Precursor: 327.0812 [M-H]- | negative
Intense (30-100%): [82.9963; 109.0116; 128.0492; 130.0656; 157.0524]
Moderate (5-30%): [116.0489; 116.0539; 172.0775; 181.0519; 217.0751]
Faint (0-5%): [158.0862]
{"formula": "C17H16N2O3S", "precursor_ion": "C17H15N2O3S-", "smiles": "n1(C)cc(C(=O)NC(CC(=O)O)c2cccs2)c2ccccc21", "instrument": "Bruker timsTOF Pro 2", "collision_energy": "60 eV", "ccs": "184.2"}
